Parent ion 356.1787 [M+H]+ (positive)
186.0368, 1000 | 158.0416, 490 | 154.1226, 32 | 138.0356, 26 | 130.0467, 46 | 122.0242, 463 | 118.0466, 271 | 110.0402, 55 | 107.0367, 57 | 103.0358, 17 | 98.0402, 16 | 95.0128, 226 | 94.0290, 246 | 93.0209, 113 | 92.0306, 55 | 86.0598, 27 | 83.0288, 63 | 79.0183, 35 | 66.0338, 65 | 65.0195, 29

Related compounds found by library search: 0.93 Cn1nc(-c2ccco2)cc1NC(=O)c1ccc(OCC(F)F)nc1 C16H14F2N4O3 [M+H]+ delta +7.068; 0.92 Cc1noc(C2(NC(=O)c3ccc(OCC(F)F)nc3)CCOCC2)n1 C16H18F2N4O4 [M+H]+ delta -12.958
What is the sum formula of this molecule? C17H23F2N3O3
Main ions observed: 186.0368 C8H6F2NO2+, 158.0416 C7H6F2NO+, 122.0242 C6H4NO2+, 94.0290 C5H4NO+, 93.0209 C5H3NO+
Which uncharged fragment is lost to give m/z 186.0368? C9H18N2O
What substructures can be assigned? amide, tertiary amine, pyridine, morpholine, pyrrolidine
Deduced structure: CC1C(N2CCOCC2)CCN1C(=O)c1ccc(OCC(F)F)nc1
Name: 4-[(2R,3R)-1-[6-(2,2-difluoroethoxy)pyridine-3-carbonyl]-2-methylpyrrolidin-3-yl]morpholine
Instrument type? Bruker timsTOF Pro 2
CE: 60 eV
CCS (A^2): 185.0
